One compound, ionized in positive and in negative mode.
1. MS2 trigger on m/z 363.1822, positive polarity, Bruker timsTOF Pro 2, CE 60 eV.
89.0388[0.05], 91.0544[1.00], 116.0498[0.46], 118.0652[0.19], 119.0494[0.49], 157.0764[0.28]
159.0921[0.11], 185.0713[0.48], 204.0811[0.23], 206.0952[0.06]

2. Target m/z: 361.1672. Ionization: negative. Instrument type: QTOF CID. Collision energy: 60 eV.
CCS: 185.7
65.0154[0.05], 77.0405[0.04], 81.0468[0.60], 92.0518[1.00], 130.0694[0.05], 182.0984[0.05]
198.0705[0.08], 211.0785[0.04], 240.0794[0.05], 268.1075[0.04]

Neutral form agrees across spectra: 362.1749 from 363.1822 as [M+H]+, 362.1745 from 361.1672 as [M-H]-.
{"formula": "C21H22N4O2", "fragments": "from the [M+H]+ precursor, 185.0713 C11H9N2O+, 157.0764 C10H9N2+, 119.0494 C8H7O+, 116.0498 C8H6N+, 91.0544 C7H7+", "smiles": "CCNC(=O)c1cccc(CNC(=O)c2cnc(C)n2-c2ccccc2)c1"}
